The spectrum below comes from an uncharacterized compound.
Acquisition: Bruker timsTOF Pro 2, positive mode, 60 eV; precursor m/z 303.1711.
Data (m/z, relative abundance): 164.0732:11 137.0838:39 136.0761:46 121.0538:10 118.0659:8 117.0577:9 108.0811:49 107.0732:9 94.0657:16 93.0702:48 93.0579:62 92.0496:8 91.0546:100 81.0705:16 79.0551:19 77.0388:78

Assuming [M+H]+, what neutral mass results? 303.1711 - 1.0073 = 302.1638 Da.
Candidates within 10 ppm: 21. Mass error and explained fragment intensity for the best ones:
C10H22N8OS +0.3 ppm, 100%
C17H22N2O3 +2.6 ppm, 100%
C11H23N6O2P +6.0 ppm, 100%
C10H19FN8O2 +7.7 ppm, 100%
Candidate C17H22N2O3 preferred (+2.6 ppm, RDBE 8); candidates such as C10H22N8OS achieve the same coverage only with more heteroatom kinds.
How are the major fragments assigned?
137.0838 C8H11NO+, loss of C9H12NO2
136.0761 C8H10NO+, loss of C9H13NO2
108.0811 C7H10N+, loss of C10H13NO3
93.0702 C7H9+, loss of C10H14N2O3
93.0579 C6H7N+, loss of C11H16NO3
91.0546 C7H7+, loss of C10H16N2O3
77.0388 C6H5+, loss of C11H18N2O3
Explained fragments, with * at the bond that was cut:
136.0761 *c1cc(O)nc(C(C)C)c1
Verdict: C1C2CC3CN(C(=O)c4cc(O)nc(C(C)C)c4)C(C2O)C13 (formula C17H22N2O3).
